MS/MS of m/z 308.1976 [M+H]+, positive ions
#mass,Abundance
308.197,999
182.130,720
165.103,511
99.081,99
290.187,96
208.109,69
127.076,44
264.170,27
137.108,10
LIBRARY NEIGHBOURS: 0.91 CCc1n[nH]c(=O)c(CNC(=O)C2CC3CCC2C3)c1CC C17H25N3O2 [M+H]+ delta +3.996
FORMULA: C16H25N3O3
FRAGMENTS: 290.187 C16H24N3O2+; 208.109 C10H14N3O2+; 182.130 C9H16N3O+; 165.103 C9H13N2O+; 99.081 C6H11O+
SMILES: CCc1n[nH]c(=O)c(CNC(=O)C2CCCOC2C)c1CC
INSTRUMENT: Bruker timsTOF Pro 2
COLLISION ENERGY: 20 eV
CCS: 172.0
